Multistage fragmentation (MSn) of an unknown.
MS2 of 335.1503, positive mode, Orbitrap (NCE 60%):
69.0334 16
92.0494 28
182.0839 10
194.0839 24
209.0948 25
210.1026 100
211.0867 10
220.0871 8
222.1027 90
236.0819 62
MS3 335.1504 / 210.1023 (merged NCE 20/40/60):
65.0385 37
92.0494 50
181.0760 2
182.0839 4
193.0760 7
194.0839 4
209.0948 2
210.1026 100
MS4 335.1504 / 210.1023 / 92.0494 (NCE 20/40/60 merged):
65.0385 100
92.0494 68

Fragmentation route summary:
C19H19N4O2+, minus C6H7NO2 gives C13H12N3+, minus C7H6N2 gives C6H6N+
Give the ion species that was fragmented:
[M+H]+
Molecular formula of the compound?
C19H18N4O2
In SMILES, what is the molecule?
O=C(CNC(=O)C1CC1)Nc1ccc(-n2cnc3ccccc32)cc1
